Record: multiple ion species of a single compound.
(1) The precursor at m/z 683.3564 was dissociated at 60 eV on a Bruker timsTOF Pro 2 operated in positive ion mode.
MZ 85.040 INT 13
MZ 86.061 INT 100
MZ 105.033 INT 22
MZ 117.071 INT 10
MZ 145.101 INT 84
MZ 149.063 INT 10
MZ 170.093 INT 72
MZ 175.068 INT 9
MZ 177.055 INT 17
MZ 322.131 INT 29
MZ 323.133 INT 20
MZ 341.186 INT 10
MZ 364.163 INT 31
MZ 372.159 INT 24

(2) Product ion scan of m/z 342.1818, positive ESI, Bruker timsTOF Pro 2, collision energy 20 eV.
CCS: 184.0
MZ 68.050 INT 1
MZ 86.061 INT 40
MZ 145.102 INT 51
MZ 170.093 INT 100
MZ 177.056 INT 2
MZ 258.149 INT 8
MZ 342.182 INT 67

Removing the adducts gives 341.1746 from 683.3564 as [2M+H]+, 341.1745 from 342.1818 as [M+H]+.
formula	C19H23N3O3
fragments	from the [M+H]+ precursor, 258.149 C16H20NO2+, 170.093 C7H12N3O2+, 145.102 C11H13+, 86.061 C4H8NO+
smiles	Cc1noc(C2CC(O)CN2C(=O)Cc2ccc3c(c2)CCCC3)n1
